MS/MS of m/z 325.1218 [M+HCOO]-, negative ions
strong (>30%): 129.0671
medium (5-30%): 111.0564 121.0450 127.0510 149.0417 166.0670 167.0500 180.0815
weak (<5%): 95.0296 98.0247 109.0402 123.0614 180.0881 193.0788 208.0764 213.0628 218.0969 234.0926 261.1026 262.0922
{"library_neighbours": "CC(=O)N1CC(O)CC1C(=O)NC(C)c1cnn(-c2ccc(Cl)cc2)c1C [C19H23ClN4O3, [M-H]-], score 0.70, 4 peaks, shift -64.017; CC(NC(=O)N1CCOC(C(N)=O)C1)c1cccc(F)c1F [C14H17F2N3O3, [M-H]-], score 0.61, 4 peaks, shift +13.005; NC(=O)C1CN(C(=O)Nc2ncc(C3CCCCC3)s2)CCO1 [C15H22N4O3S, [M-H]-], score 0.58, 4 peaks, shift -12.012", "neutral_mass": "280.1223", "candidate_formulas": "C15H21O3P (+2.7 ppm), C14H17FN2O3 (+4.6 ppm), C11H22Cl2N4 (+5.2 ppm), C13H25ClO2S (-9.9 ppm); 26 CHNOPSFCl formulas within 10 ppm", "formula": "C14H17FN2O3", "fragments": "166.0670 C9H9FNO-; 149.0417 C9H6FO-; 129.0671 C5H9N2O2-; 127.0510 C5H7N2O2-; 111.0564 C5H7N2O-", "smiles": "NC(=O)C1CC(O)CN1C(=O)CCc1ccc(F)cc1", "instrument": "Bruker timsTOF Pro 2", "collision_energy": "40 eV", "ccs": "172.0"}
